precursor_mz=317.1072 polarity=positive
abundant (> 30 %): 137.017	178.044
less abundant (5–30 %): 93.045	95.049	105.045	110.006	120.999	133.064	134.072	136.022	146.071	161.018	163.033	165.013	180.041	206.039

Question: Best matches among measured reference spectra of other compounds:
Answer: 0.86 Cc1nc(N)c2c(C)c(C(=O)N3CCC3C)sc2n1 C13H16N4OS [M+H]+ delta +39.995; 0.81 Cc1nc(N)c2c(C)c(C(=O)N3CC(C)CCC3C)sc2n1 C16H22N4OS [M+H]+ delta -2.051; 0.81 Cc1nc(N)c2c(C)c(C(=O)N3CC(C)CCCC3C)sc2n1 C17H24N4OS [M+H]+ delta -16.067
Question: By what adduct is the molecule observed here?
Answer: [M+H]+
Question: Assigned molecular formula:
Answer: C15H16N4O2S
Question: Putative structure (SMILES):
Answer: Cc1nc(N)c2c(C)c(C(=O)NCCc3ccco3)sc2n1
Question: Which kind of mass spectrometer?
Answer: Bruker timsTOF Pro 2
Question: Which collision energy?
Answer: 60 eV
Question: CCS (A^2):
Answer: 176.9
